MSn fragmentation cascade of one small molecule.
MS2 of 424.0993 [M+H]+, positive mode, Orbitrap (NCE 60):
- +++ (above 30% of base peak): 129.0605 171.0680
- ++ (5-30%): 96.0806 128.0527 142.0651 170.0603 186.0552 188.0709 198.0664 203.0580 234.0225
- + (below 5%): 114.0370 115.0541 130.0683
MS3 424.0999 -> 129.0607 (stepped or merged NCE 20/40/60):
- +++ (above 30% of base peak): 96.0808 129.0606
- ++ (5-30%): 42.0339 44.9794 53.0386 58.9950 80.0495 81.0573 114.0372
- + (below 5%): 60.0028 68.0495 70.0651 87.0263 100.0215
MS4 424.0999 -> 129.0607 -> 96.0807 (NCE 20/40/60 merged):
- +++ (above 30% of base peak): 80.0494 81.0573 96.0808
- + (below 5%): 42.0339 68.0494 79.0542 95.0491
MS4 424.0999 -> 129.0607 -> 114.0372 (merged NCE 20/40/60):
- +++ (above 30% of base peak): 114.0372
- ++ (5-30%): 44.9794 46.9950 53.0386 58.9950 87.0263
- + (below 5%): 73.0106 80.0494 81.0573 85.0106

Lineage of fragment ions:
C18H22N3O5S2+ -(C12H11N2O5S)-> C6H11NS+ -(HS)-> C6H10N+
C18H22N3O5S2+ -(C12H11N2O5S)-> C6H11NS+ -(CH3)-> C5H8NS+
Which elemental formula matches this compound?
C18H21N3O5S2
What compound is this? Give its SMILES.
CC1(C)SCCN(S(=O)(=O)c2ccc(Oc3ccncc3)cc2)C1C(=O)NO
Can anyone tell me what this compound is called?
Prinomastat
